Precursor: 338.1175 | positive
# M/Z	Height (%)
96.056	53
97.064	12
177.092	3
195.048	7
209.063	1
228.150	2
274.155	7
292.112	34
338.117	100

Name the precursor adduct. [M+H]+
Candidate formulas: C15H17ClFN5O (-1.0 ppm), C15H19N3O4S (+1.8 ppm), C10H17ClF5N5 (+2.8 ppm), C19H11N7 (+7.8 ppm); 68 CHNOPSFCl formulas within 10 ppm
Elemental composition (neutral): C15H19N3O4S
Report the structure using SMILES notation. Cc1cc(C)c(S(=O)(=O)Nc2cnn(C)c2)c(C)c1CC(=O)O
Instrument: Bruker timsTOF Pro 2
CE: 20 eV
CCS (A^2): 170.3
